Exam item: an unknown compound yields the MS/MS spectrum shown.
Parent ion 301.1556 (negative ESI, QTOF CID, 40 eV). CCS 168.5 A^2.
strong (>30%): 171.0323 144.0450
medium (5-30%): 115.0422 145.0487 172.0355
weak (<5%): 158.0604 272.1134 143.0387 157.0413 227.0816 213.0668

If [M-H]- is correct, the neutral compound is 301.1556 + 1.0073 = 302.1629 Da.
10 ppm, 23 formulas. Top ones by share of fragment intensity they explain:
C17H22N2O3 -0.5 ppm, 92%
C10H22N8OS -2.8 ppm, 53%
C11H23N6O2P +2.9 ppm, 58%
C10H19FN8O2 +4.6 ppm, 58%
C17H22N2O3 was retained as the molecular formula: -0.5 ppm, RDBE 8, best fragment agreement.
Diagnostic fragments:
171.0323 C10H5NO2-, loss of C7H16NO
144.0450 C9H6NO-, loss of C8H15NO2
Which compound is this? 2-(4-ethoxy-1H-indol-3-yl)-1-[(2S)-2-methylmorpholin-4-yl]ethan-1-one, C17H22N2O3, SMILES CCOc1cccc2[nH]cc(CC(=O)N3CCOC(C)C3)c12.
